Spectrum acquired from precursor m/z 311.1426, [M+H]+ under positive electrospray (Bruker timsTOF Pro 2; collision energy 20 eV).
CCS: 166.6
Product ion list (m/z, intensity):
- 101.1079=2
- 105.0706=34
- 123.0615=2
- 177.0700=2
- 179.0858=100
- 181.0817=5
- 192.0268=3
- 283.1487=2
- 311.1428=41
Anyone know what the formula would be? C15H22N2O3S. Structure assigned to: 1-[(3S)-4-methanesulfonyl-3-methylpiperazin-1-yl]-2-(2-methylphenyl)ethan-1-one. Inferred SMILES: Cc1ccccc1CC(=O)N1CCN(S(C)(=O)=O)C(C)C1.
